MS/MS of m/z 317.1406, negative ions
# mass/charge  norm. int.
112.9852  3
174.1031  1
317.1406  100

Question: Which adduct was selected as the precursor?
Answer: [M-H]-
Question: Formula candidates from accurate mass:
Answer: C19H18N4O (-0.6 ppm), C9H16F2N10O (+0.7 ppm), C13H23ClF4N2 (-2.2 ppm), C10H24ClFN4O4 (+2.7 ppm), C9H24FN4O5P (+3.3 ppm); 21 CHNOPSFCl formulas within 5 ppm
Question: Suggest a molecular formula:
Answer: C19H18N4O
Question: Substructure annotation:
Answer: amide, benzene ring, indole, imidazole
Question: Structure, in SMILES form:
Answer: CC(C)c1nc2ccc(NC(=O)c3cccc4[nH]ccc34)cc2[nH]1
Question: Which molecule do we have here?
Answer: EiM08-38465
Question: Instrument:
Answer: Orbitrap ID-X
Question: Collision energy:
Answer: NCE 20%
